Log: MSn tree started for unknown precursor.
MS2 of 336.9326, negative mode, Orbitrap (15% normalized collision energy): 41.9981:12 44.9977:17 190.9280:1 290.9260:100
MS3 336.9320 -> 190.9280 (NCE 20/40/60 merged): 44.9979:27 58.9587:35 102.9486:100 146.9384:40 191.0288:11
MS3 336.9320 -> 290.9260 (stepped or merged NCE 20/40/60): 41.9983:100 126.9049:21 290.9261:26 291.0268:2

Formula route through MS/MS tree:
C8H6IN2O5- -(CH2O2)-> C7H4IN2O3-
{"adduct": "[M+HCOO]-", "formula": "C7H5IN2O3", "name": "4-Iodo-3-nitrobenzamide", "smiles": "NC(=O)c1ccc(I)c([N+](=O)[O-])c1"}
